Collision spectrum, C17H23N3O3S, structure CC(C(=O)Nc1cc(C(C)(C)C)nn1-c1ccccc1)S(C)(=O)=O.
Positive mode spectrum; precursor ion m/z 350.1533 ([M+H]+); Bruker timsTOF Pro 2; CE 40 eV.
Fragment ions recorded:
mz <- c(271.1683, 253.1574, 242.1657, 215.1416, 214.1347, 166.0981, 150.0664, 139.1108, 132.0572, 124.0872, 106.0774, 105.0698, 104.0623, 91.0542)
intensity <- c(8.6, 4.1, 4.9, 9.9, 9.9, 38.9, 5.7, 100.0, 6.7, 40.2, 3.9, 8.1, 4.5, 5.2)
ion <- c("C16H21N3O+", NA, "C15H20N3+", NA, "C13H16N3+", "C8H12N3O+", NA, NA, NA, NA, NA, NA, NA, NA)
CCS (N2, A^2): 185.7
